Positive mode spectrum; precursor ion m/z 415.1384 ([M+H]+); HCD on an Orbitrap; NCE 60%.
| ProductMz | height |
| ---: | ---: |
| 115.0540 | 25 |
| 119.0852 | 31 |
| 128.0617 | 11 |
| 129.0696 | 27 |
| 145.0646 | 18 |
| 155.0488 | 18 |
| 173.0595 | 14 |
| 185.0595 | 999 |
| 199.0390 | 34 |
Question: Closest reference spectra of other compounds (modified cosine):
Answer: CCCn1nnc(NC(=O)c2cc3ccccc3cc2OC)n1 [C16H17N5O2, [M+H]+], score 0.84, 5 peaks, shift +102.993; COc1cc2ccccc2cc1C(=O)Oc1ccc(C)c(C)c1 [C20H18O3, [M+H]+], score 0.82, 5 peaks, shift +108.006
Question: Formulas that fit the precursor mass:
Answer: C22H22O8 (-0.8 ppm), C11H18F4N10OS (-2.6 ppm), C15H24F6O4S (+2.8 ppm); 103 CHNOPSFCl formulas within 5 ppm
Question: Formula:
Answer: C22H22O8
Question: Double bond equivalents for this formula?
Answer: 12
Question: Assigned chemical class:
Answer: Lignan lactones / Podophyllotoxins
Question: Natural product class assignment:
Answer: Shikimates and Phenylpropanoids; Lignans; Arylnaphthalene and aryltetralin lignans
Question: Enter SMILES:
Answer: COc1cc(C2c3cc4c(cc3C(O)C3COC(=O)C23)OCO4)cc(OC)c1OC
Question: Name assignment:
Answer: (-)-epipodophyllotoxin
Question: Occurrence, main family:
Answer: Berberidaceae
